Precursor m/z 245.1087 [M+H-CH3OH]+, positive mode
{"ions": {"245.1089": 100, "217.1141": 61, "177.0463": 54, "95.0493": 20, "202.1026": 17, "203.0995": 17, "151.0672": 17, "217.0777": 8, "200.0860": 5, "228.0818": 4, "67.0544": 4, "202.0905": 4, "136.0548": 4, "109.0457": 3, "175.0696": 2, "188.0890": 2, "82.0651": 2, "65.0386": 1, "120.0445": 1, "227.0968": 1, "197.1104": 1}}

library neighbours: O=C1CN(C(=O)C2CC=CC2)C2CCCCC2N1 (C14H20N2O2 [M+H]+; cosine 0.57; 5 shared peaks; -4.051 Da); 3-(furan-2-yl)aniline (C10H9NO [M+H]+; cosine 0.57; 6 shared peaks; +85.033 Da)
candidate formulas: C15H17FN2O2 (+0.8 ppm), C16H21O2P (-1.0 ppm), C18H16N2O (+5.0 ppm); 19 CHNOPSFCl formulas within 10 ppm
formula: C15H17FN2O2
precursor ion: C14H14FN2O+
diagnostic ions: 109.0457 = fluorobenzyl
smiles: COCC1(Cc2nc(-c3cc(C)cc(F)c3)no2)CC1
instrument: Bruker timsTOF Pro 2
collision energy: 20 eV
ccs: 156.9
